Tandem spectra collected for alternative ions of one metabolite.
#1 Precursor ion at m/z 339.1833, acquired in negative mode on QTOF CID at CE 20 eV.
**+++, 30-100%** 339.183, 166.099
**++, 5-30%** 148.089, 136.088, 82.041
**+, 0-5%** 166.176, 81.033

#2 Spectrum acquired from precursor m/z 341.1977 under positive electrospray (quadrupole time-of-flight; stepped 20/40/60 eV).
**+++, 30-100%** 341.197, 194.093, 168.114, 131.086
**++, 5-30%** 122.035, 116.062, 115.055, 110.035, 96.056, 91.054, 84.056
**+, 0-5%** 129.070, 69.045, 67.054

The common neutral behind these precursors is 340.1906 from 339.1833 as [M-H]-, 340.1904 from 341.1977 as [M+H]+.
Q: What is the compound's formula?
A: C19H24N4O2
Q: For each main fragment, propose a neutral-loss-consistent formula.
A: from the [M+H]+ precursor, 194.093 C9H12N3O2+, 168.114 C8H14N3O+, 131.086 C10H11+, 96.056 C4H6N3+, 91.054 C7H7+
Q: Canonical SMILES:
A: O=C(NCc1ccc(C2CC2)cc1)Nc1ccnn1CC1CCOC1
